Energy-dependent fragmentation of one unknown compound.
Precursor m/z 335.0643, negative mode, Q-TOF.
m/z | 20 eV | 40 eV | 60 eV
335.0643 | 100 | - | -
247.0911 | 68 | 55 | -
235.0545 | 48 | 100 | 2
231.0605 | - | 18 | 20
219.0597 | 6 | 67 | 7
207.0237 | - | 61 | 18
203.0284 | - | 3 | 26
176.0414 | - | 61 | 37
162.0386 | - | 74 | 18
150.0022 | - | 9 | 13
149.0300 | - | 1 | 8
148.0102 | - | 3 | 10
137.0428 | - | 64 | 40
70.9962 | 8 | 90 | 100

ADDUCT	[M-H]-
FORMULA	C14H16N4O2S2
SMILES	CNC(=O)c1c(NC(=O)c2snnc2C)sc2c1CCCC2
